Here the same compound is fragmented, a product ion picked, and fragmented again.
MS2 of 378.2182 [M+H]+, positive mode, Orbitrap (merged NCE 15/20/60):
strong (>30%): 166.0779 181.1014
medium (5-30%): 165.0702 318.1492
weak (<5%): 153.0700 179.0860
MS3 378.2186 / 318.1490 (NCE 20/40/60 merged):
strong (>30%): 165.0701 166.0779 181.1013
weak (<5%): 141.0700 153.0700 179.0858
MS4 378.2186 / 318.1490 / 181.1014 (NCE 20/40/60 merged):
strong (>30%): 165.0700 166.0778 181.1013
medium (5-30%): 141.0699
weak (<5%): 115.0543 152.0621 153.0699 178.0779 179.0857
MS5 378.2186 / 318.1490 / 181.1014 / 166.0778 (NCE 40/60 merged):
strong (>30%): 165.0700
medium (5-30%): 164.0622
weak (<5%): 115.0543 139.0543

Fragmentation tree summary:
C23H28N3O2+, minus C2H8N2 gives C21H20NO2+, minus C7H7NO2 gives C14H13+, minus CH3 gives C13H10+
Question: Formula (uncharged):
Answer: C23H27N3O2
Question: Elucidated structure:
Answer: COc1nc(OCc2cccc(-c3ccccc3)c2C)ccc1CNCCN
